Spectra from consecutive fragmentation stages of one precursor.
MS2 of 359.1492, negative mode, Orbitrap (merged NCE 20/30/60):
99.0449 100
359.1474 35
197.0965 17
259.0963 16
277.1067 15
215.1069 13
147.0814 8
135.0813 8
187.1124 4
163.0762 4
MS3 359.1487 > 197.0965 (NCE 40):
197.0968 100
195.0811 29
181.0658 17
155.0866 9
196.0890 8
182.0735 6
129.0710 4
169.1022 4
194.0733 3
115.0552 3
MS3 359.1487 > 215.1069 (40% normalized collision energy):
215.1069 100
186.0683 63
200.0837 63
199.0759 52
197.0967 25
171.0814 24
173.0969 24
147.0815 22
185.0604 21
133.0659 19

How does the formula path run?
C20H23O6- -(C6H10O5)-> C14H13O-
C20H23O6- -(C6H8O4)-> C14H15O2-
adduct	[M-H]-
formula	C20H24O6
smiles	C=C1C(=O)OC2CC(C)=CC(=O)C=C(C)C(OC(=O)C(C)=CC)C(O)C12
